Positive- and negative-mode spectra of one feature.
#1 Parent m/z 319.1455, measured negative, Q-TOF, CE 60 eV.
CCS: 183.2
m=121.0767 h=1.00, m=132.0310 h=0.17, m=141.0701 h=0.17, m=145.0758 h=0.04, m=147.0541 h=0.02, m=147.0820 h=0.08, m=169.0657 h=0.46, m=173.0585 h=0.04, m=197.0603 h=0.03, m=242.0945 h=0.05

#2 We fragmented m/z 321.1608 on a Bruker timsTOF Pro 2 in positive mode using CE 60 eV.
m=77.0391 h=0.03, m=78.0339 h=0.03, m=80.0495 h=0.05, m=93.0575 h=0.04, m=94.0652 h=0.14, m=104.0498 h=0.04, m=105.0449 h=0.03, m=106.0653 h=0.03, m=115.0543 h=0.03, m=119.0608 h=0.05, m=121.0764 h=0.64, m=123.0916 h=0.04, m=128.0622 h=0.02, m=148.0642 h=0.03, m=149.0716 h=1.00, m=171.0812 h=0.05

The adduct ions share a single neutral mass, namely 320.1528 from 319.1455 as [M-H]-, 320.1535 from 321.1608 as [M+H]+.
Question: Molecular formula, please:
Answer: C20H20N2O2
Question: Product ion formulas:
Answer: from the [M+H]+ precursor, 171.0812 C12H11O+; 149.0716 C8H9N2O+; 121.0764 C7H9N2+; 119.0608 C7H7N2+; 94.0652 C6H8N+
Question: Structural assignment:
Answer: Cc1ccnc(C)c1NC(=O)Cc1coc2cc3c(cc12)CCC3
